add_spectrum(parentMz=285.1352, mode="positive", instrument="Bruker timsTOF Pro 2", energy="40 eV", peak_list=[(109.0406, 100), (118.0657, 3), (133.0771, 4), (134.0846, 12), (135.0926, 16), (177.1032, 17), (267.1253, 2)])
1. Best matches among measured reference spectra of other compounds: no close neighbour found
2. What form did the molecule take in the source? [M+H]+
3. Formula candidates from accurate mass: C15H16N4O2 (+2.1 ppm), C14H20O6 (+6.8 ppm), C11H22ClFN2O3 (-8.4 ppm); 25 CHNOPSFCl formulas within 10 ppm
4. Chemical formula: C15H16N4O2
5. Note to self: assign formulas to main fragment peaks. 177.1032 C10H13N2O+, 135.0926 C8H11N2+, 109.0406 C5H5N2O+
6. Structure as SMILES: CC(=O)N1CCc2cc(NC(=O)c3cc(C)n[nH]3)ccc21
